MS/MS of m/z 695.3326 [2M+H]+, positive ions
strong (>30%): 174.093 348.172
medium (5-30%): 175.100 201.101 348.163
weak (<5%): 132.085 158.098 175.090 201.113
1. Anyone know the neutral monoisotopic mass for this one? 347.1634
2. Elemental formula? C21H21N3O2
3. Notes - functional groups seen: amide; lactam; benzene ring; indole
4. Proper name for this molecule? 1-methyl-N-[1-(2-oxo-1,2,3,4-tetrahydroquinolin-6-yl)ethyl]-1H-indole-2-carboxamide
5. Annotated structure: CC(NC(=O)c1cc2ccccc2n1C)c1ccc2c(c1)CCC(=O)N2
6. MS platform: Bruker timsTOF Pro 2
7. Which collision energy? 20 eV
8. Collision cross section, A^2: 272.4
